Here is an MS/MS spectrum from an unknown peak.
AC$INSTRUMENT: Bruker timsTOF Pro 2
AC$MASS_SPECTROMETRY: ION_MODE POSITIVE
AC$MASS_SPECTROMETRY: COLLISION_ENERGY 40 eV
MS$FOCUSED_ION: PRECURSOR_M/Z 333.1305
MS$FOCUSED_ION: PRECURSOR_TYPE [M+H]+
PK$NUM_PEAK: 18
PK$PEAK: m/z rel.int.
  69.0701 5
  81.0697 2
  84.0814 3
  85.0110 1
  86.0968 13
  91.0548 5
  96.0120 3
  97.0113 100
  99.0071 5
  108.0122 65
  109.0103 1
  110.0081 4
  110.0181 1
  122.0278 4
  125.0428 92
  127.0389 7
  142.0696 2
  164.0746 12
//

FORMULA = C14H24N2O3S2
SMILES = CCC(C)C(NS(C)(=O)=O)C(=O)NC(C)Cc1cccs1
